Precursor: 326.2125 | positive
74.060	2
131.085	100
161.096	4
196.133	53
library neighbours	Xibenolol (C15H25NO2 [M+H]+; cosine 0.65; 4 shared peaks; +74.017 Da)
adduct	[M+H]+
neutral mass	325.2042
candidate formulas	C13H29ClFN5O (+2.3 ppm), C11H28FN7OS (-2.4 ppm), C21H27NO2 (+3.2 ppm), C15H29F2NO4 (-3.8 ppm); 11 CHNOPSFCl formulas within 5 ppm
formula	C21H27NO2
smiles	CCc1ccccc1OCC(O)CNC1CCCc2ccccc21
instrument	Orbitrap ID-X
collision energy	20% (normalized)
